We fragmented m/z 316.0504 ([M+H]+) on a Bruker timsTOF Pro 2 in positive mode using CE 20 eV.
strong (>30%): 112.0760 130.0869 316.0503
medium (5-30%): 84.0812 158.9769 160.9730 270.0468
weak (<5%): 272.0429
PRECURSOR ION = C14H16Cl2NO3+
NEUTRAL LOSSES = CH2O2 (formic acid (or H2O + CO)) to 270.0468
DIAGNOSTIC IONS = 84.0812 = tetrahydropyridinium (piperidine type)
FORMULA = C14H15Cl2NO3
GROUPS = carboxylic acid; amide; benzene ring; piperidine; aryl chloride
SMILES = O=C(O)C1CCN(C(=O)Cc2ccc(Cl)c(Cl)c2)CC1
